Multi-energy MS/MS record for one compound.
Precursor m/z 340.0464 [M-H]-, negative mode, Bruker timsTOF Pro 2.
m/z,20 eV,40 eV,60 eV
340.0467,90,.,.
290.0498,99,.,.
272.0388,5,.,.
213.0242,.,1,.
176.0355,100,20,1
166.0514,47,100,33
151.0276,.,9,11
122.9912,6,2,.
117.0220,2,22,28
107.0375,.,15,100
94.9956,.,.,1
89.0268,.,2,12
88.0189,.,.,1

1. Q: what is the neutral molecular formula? C15H13F2NO4S
2. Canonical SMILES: COC(=O)c1ccc(NC(=O)Cc2ccsc2)c(OC(F)F)c1
3. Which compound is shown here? methyl 3-(difluoromethoxy)-4-[2-(thiophen-3-yl)acetamido]benzoate
